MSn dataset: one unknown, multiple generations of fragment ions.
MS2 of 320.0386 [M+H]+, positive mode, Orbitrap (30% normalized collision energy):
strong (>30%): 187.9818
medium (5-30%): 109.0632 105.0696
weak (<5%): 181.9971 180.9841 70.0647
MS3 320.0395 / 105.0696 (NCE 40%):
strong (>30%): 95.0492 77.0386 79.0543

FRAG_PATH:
C14H15BrN3O+, minus C6H6BrN3O gives C8H9+
{"formula": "C14H14BrN3O", "smiles": "Cc1ccccc1CC(=O)N1CCn2ncc(Br)c21"}
